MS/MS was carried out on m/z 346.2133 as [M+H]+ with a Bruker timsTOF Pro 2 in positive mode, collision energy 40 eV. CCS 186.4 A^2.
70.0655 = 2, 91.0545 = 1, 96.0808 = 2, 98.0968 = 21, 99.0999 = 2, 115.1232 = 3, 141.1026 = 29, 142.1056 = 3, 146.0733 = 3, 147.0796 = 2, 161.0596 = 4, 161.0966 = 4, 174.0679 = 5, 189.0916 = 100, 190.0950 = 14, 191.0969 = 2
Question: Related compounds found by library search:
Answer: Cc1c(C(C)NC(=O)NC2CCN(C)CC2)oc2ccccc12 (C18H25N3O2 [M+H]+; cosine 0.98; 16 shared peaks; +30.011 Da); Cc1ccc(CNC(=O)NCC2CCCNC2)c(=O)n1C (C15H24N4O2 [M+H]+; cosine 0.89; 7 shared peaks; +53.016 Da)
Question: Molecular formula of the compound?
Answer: C19H27N3O3
Question: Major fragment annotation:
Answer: 189.0916 C12H13O2+, 161.0966 C11H13O+, 161.0596 C10H9O2+, 141.1026 C7H13N2O+, 115.1232 C6H15N2+, 98.0968 C6H12N+
Question: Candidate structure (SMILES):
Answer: COc1ccc2oc(C(C)NC(=O)NC3CCN(C)CC3)c(C)c2c1
